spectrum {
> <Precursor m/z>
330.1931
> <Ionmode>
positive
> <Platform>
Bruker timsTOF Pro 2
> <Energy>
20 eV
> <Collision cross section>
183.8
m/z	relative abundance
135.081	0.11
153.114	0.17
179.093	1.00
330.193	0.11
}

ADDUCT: [M+H]+
FORMULA: C17H23N5O2
FRAGMENTS: 179.093 C8H11N4O+, 153.114 C7H13N4+, 135.081 C9H11O+
SMILES: COc1ccc(CNC(=O)NCCc2nnc3n2CCC3)cc1C
